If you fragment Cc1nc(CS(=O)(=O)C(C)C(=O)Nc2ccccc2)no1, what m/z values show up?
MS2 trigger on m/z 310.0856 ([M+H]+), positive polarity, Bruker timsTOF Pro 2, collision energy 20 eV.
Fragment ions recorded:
strong (>30%): 217.0284
medium (5-30%): 83.0604 94.0652 147.0228 149.0840 219.0248 292.0755 310.0858
weak (<5%): 84.0446 120.0808 131.0732 292.0358
Ion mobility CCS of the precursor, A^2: 165.3
